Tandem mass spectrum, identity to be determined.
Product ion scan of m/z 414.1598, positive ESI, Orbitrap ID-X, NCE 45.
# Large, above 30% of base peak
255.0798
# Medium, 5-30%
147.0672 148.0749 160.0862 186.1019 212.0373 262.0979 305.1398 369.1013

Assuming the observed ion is [M+H]+, M is 414.1598 - 1.0073 = 413.1525 Da.
Candidates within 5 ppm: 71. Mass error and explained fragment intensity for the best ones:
C18H17F2N9O +0.3 ppm, 100%
C20H23N5O3S +0.9 ppm, 100%
C20H21ClFN7 -1.4 ppm, 100%
C18H25F2N5S2 +1.4 ppm, 100%
Both C20H23N5O3S and C18H17F2N9O annotate the same product ions, yet the formula is C20H23N5O3S (+0.9 ppm, RDBE 12).
Observed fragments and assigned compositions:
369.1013 C18H17N4O3S+, loss of dimethylamine or ethylamine (C2H7N)
305.1398 C18H17N4O+, loss of C2H7NO2S
255.0798 C11H15N2O3S+, loss of C9H9N3
212.0373 C9H10NO3S+, loss of C11H14N4
160.0862 C9H10N3+, loss of C11H14N2O3S
Fragment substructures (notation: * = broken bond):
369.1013 *S(=O)(=O)c1ccc(C(=O)NCCn2nc(-c3cccnc3)cc2C)cc1
305.1398 *c1ccc(C(=O)NCCn2nc(-c3cccnc3)cc2C)cc1
255.0798 *CCNC(=O)c1ccc(S(=O)(=O)N(C)C)cc1
212.0373 *C(=O)c1ccc(S(=O)(=O)N(C)C)cc1
Pretty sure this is Cc1cc(-c2cccnc2)nn1CCNC(=O)c1ccc(S(=O)(=O)N(C)C)cc1 - formula checks out as C20H23N5O3S.
